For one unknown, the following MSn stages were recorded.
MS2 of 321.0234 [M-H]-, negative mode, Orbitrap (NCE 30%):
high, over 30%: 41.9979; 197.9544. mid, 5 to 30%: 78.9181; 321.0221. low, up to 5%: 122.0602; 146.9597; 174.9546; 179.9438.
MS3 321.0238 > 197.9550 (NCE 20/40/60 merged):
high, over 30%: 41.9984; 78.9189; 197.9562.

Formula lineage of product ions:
C14H14BrN2O2- -(C7H9NO)-> C7H5BrNO-
- Write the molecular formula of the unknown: C14H15BrN2O2
- Structural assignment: O=C(NC1CC(=O)N(C2CC2)C1)c1ccc(Br)cc1
- Identity: 4-bromo-N-(1-cyclopropyl-5-oxopyrrolidin-3-yl)benzamide
